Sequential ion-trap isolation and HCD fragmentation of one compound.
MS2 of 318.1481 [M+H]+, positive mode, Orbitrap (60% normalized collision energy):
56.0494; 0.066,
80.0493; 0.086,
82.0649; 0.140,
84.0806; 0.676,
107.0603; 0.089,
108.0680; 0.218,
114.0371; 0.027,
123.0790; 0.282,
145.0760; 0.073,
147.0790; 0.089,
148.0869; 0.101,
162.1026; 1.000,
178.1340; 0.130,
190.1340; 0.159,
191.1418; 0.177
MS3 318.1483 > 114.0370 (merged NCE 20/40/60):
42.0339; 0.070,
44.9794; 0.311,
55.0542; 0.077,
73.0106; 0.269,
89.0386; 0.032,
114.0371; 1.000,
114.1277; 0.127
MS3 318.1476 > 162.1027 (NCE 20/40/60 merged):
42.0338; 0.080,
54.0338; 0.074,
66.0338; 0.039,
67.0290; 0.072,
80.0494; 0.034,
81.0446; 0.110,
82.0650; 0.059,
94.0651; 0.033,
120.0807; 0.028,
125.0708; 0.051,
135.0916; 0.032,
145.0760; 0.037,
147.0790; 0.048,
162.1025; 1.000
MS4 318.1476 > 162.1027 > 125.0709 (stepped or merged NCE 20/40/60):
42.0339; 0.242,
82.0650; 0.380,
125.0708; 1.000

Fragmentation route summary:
C16H21ClN5+ -(C7H9ClN2)-> C9H12N3+
Formula	C16H20ClN5
Smiles	Cc1cc(CNc2ccc(Cl)cn2)nc(N2CCCCC2)n1
